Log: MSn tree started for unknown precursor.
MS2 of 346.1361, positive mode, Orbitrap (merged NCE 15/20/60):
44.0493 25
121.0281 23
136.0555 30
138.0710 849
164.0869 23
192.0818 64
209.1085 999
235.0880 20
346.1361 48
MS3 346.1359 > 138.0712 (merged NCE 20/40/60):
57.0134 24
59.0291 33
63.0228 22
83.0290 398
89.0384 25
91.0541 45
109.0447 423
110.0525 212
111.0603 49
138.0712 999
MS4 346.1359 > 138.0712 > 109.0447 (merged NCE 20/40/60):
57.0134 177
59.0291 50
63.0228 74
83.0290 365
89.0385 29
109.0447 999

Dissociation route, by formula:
C18H18F2N3O2+ -(C10H9FN2O2)-> C8H9FN+ -(CH3N)-> C7H6F+
Which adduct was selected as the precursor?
[M+H]+
Which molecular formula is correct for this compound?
C18H17F2N3O2
Suggested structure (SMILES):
O=C1C(NC(=O)Nc2ccc(F)cc2)CCN1c1ccc(F)c(C)c1
Identified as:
3-[1-(4-FLUORO-3-METHYLPHENYL)-2-OXOPYRROLIDIN-3-YL]-1-(4-FLUOROPHENYL)UREA
